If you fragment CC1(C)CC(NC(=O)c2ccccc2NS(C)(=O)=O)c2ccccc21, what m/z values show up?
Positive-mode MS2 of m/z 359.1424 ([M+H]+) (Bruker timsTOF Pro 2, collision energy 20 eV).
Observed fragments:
above 30% of base peak: 145.102 [C11H13+] | 5-30%: 198.023 [C8H8NO3S+] 215.049
Collision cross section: 187.3
